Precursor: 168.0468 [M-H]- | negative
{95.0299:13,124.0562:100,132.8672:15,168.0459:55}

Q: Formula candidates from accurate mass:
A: C8H8FNO2 (+1.0 ppm)
Q: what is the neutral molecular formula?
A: C8H8FNO2
Q: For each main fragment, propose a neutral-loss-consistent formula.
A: 124.0562 C7H7FN-, 95.0299 C6H4F-
Q: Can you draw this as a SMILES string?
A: O=C(O)CNc1cccc(F)c1
Q: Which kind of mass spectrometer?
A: Orbitrap ID-X
Q: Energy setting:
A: NCE 30
